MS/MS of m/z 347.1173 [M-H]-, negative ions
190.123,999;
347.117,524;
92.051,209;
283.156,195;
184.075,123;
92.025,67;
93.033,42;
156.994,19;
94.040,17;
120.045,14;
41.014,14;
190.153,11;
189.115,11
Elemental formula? C16H20N4O3S. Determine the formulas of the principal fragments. 190.123 C12H16NO-; 93.033 C4H3N3-; 92.051 C6H6N-; 92.025 C4H2N3-. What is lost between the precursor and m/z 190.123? C4H3N3O2S. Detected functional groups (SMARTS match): amide, sulfonamide, benzene ring, pyrimidine. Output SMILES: CCC(C)(C)C(=O)Nc1ccc(S(=O)(=O)Nc2ncccn2)cc1. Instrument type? Orbitrap ID-X, MSn scans merged into one pseudo-MS2. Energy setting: merged NCE 20/40/45/60.
